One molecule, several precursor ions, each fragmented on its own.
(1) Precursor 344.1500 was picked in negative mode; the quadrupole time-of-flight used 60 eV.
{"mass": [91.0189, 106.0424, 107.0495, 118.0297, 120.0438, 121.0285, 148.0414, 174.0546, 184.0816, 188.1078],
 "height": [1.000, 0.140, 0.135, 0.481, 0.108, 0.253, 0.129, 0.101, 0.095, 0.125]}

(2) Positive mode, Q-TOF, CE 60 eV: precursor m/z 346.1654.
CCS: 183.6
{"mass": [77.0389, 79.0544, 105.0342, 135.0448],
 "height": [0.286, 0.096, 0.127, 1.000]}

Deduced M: 345.1573 from 344.1500 as [M-H]-; 345.1581 from 346.1654 as [M+H]+.
1. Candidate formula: C19H23NO5
2. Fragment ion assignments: from the [M+H]+ precursor, 135.0448 C8H7O2+; 105.0342 C7H5O+; 79.0544 C6H7+; 77.0389 C6H5+
3. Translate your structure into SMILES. O=C(O)C1CC(C(=O)N(Cc2ccc3c(c2)OCO3)C2CCCC2)C1
4. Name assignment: (1s,3s)-3-{[(1,3-dioxaindan-5-yl)methyl](cyclopentyl)carbamoyl}cyclobutane-1-carboxylic acid
